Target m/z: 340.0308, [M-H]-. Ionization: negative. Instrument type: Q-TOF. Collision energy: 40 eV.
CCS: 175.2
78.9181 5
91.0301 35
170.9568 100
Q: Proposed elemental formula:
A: C13H16BrN3O3
Q: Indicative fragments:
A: 78.9181 = bromide
Q: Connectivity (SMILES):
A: O=C(Nc1ccncc1Br)NC1CCC(C(=O)O)CC1
